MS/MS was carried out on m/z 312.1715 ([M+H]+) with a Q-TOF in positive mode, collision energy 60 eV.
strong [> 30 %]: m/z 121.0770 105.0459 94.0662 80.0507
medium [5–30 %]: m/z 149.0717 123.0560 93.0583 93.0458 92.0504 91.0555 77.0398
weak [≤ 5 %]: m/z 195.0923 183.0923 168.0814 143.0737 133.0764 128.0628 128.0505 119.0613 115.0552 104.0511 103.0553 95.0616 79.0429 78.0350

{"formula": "C18H21N3O2", "fragments": "149.0717 C8H9N2O+, 121.0770 C7H9N2+, 105.0459 C6H5N2+, 93.0583 C6H7N+, 77.0398 C6H5+", "diagnostic_ions": "91.0555 = benzyl/tropylium, 77.0398 = phenyl", "groups": "amide, benzene ring, morpholine, pyrazole", "smiles": "Cn1ncc(C(=O)N2CCOC(c3ccccc3)C2)c1C1CC1"}
